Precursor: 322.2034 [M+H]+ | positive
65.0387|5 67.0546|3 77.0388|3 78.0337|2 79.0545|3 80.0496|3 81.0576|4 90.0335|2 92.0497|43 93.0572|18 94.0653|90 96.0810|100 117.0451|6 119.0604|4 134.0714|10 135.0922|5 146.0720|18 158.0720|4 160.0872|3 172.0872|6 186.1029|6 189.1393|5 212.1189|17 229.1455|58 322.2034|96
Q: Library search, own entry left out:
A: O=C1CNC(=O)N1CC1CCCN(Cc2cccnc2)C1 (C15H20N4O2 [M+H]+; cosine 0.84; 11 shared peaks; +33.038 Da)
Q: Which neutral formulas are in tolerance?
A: C19H23N5 (+2.4 ppm), C15H28FNO5 (+3.0 ppm), C17H33Cl2N (-9.0 ppm); 17 CHNOPSFCl formulas within 10 ppm
Q: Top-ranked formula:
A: C19H23N5
Q: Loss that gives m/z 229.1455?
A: C6H7N
Q: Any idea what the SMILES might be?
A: Cc1ccnc(NCC2CCCN(Cc3cccnc3)C2)c1C#N
Q: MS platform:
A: Bruker timsTOF Pro 2
Q: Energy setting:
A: stepped 20/40/60 eV
Q: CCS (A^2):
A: 174.8
